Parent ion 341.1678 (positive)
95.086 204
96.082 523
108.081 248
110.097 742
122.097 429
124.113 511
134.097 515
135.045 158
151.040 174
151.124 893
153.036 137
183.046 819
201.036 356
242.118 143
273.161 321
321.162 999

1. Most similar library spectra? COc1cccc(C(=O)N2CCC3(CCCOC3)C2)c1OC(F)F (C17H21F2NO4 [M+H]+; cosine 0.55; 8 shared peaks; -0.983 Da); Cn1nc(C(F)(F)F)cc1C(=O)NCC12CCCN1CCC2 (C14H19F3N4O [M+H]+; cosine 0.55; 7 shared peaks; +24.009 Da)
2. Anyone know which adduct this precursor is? [M+H]+
3. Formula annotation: C17H22F2N2O3
4. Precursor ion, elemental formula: C17H23F2N2O3+
5. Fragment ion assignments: 321.162 C17H22FN2O3+, 201.036 C9H7F2O3+, 183.046 C9H8FO3+, 124.113 C8H14N+, 110.097 C7H12N+, 108.081 C7H10N+, 96.082 C6H10N+, 95.086 C7H11+
6. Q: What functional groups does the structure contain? amide; methoxy; secondary amine; benzene ring; piperidine; pyrrolidine
7. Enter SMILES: C(F)(F)Oc1cc(OC)ccc1C(=O)N1CCC2(CCCNC2)C1
8. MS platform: Bruker timsTOF Pro 2
9. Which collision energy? 40 eV
10. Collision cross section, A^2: 173.9
